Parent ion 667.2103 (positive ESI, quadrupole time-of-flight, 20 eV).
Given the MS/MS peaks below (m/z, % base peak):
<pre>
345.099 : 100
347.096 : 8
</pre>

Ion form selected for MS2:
[2M+Na]+
Elemental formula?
C14H18N4O3S
What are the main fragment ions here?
345.099 C14H18N4NaO3S+
